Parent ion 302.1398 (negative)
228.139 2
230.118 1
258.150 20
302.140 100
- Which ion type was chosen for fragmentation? [M-H]-
- Which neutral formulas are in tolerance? C17H21NO4 (+0.1 ppm), C10H21N7O2S (-2.2 ppm), C12H22ClN5O2 (+2.9 ppm), C18H22FNS (+4.5 ppm); 13 CHNOPSFCl formulas within 5 ppm
- Formula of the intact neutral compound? C17H21NO4
- Give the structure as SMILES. O=C(NC1(C(=O)O)CCOCC1)c1ccc(C2CCC2)cc1
- MS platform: Orbitrap ID-X
- CE: 20% (normalized)
